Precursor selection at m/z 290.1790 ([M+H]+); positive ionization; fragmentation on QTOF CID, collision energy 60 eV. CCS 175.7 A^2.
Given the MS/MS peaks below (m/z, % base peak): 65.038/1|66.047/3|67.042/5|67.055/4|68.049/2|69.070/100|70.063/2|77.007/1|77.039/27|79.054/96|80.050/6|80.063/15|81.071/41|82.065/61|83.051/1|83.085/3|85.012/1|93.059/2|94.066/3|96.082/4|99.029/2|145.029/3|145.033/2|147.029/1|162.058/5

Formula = C14H27NO3S
Precursor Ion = C14H28NO3S+
Fragments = 82.065 C5H8N+; 79.054 C6H7+; 69.070 C5H9+
Smiles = CC1CC(C)CC(NCC2(O)CCS(=O)(=O)CC2)C1
